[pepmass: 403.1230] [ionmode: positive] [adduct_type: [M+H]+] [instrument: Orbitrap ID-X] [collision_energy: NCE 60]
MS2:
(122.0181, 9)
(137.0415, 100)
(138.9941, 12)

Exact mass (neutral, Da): 402.1169. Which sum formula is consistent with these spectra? C21H23ClN2O2S. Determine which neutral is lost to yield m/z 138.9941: C14H20N2OS. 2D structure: CSc1ccc(CNC(=O)C2CCCN(C(=O)c3ccccc3Cl)C2)cc1. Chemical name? 1-(2-CHLOROBENZOYL)-N-{[4-(METHYLSULFANYL)PHENYL]METHYL}PIPERIDINE-3-CARBOXAMIDE.
